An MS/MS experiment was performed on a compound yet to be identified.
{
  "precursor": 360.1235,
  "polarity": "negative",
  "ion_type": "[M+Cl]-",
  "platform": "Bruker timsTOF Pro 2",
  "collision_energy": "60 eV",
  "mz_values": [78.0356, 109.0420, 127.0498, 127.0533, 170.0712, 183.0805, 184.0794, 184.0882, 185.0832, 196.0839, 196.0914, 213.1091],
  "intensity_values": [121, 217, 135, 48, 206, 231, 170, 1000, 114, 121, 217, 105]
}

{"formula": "C17H19N5O2", "smiles": "O=C1CCC(C(=O)N2CCCC2c2nc(-c3ccccc3)n[nH]2)N1"}
